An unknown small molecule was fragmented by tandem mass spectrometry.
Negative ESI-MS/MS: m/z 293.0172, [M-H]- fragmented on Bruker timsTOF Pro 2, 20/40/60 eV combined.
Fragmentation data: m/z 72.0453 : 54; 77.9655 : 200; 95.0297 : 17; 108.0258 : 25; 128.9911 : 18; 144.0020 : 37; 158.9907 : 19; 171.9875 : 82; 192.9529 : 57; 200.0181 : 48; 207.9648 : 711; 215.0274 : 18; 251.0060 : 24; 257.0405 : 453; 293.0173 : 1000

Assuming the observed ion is [M-H]-, M is 293.0172 + 1.0073 = 294.0245 Da.
Within 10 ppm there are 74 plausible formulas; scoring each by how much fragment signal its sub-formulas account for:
C10H12ClFN2O3S +1.2 ppm, 99%
C9H11ClN2O7 -3.4 ppm, 84%
C5H13Cl2FN6OS +4.1 ppm, 89%
Checked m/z 77.9655 again - fits NO2S- under C10H12ClFN2O3S, nothing fits under C5H13Cl2FN6OS.
Looks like C10H12ClFN2O3S is the answer: fragments fit, +1.2 ppm, RDBE 5.
Taking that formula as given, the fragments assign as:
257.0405 C10H10FN2O3S-, loss of hydrogen chloride (ClH)
207.9648 C6H4ClFNO2S-, loss of C4H7NO
200.0181 C8H7FNO2S-, loss of C2H4ClNO
192.9529 C6H3ClFO2S-, loss of C4H8N2O
171.9875 C6H3FNO2S-, loss of C4H8ClNO
77.9655 NO2S-, loss of C10H11ClFNO
72.0453 C3H6NO-, loss of C7H5ClFNO2S
Substructures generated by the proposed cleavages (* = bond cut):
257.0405 *c1cc(F)ccc1S(=O)(=O)NCCC(=O)NC
207.9648 *NS(=O)(=O)c1ccc(F)cc1Cl
200.0181 *CCNS(=O)(=O)c1ccc(F)cc1*
192.9529 *S(=O)(=O)c1ccc(F)cc1Cl
Formula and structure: C10H12ClFN2O3S; CNC(=O)CCNS(=O)(=O)c1ccc(F)cc1Cl
